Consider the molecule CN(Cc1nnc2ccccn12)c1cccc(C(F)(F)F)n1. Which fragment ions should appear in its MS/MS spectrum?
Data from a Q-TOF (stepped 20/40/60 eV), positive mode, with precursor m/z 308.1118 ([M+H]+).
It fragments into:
"mz","INTENSITY (%)","ion"
"128.031","16","C6H4F2N+"
"142.047","13","C7H6F2N+"
"146.022","14","C6H3F3N+"
"169.058","20","C8H7F2N2+"
"189.064","100","C8H8F3N2+"
"308.112","87","C14H13F3N5+"
Collision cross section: 158.2
